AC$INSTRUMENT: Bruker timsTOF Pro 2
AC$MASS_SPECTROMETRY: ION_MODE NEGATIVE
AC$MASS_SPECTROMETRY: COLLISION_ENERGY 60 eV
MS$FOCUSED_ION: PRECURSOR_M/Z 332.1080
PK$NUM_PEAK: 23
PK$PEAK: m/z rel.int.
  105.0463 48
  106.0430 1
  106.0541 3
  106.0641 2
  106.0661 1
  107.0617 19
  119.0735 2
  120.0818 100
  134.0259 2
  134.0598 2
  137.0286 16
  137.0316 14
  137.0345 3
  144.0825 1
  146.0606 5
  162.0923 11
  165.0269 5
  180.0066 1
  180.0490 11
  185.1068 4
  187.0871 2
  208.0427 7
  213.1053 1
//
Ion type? [M-H]-. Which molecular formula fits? C16H19N3O3S. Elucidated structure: CC(=O)Nc1cc(C)c(S(=O)(=O)Nc2ccc(C)cn2)c(C)c1.
